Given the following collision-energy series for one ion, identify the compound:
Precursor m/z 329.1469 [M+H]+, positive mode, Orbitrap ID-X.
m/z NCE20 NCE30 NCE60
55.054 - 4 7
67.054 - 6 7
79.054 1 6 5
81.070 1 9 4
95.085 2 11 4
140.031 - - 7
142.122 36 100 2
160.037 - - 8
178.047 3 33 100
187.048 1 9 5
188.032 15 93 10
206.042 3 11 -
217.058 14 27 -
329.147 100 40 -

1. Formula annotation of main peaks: 217.058 C9H8F3N2O+, 188.032 C8H5F3NO+, 142.122 C8H16NO+, 95.085 C7H11+
2. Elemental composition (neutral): C16H19F3N2O2
3. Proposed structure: O=C(Cc1cc(C(F)(F)F)ccn1)N1CC(C2CCOCC2)C1
